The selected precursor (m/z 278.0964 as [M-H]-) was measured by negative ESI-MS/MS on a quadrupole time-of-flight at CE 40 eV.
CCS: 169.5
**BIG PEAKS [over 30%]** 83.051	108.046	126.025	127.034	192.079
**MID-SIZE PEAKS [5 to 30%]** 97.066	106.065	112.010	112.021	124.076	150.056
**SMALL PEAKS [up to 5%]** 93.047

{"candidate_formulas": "C12H19ClFNO3 (-0.3 ppm), C13H17N3O2S (-1.7 ppm), C7H16F3N3O5 (-1.9 ppm), C10H19Cl2N5 (+6.9 ppm), C10H18ClF4NO (+8.5 ppm); 27 CHNOPSFCl formulas within 10 ppm", "formula": "C13H17N3O2S", "rdbe": "7", "name": "3-(3,5-dimethyl-1,2-oxazol-4-yl)-N-(4,5-dimethyl-1,3-thiazol-2-yl)propanamide", "smiles": "Cc1nc(NC(=O)CCc2c(C)noc2C)sc1C"}
